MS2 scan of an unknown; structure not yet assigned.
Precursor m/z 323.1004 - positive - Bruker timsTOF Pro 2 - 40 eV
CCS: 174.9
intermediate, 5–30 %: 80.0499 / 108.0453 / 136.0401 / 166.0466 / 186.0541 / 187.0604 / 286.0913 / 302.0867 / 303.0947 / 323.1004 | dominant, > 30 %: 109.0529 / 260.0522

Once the [M+H]+ adduct is accounted for, M = 323.1004 - 1.0073 = 322.0931 Da.
Candidates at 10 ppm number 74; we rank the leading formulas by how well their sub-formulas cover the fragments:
C16H13F3N2O2 +0.7 ppm, 100%
C11H19FN4O2S2 -0.7 ppm, 100%
C11H11FN8O3 -2.1 ppm, 100%
C13H14F4N2O3 -2.9 ppm, 100%
Both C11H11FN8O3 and C16H13F3N2O2 rationalize the MS/MS pattern to the same extent, and the correct formula is C16H13F3N2O2 (+0.7 ppm, RDBE 10).
Annotated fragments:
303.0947 C16H13F2N2O2+, loss of hydrogen fluoride (FH)
302.0867 C16H12F2N2O2+, loss of FH2
286.0913 C16H12F2N2O+, loss of FH2O
260.0522 C14H8F2NO2+, loss of C2H6FN
166.0466 C9H6F2N+, loss of C7H8FNO2
136.0401 C7H6NO2+, loss of C9H8F3N
80.0499 C5H6N+, loss of C11H8F3NO2
Product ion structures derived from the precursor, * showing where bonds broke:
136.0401 *C(=O)c1ccn(C)c(=O)c1
Hit: 1-methyl-4-[4-(trifluoromethyl)-2,3-dihydro-1H-indole-1-carbonyl]-1,2-dihydropyridin-2-one, C16H13F3N2O2, c1cc2c(c(C(F)(F)F)c1)CCN2C(=O)c1ccn(C)c(=O)c1
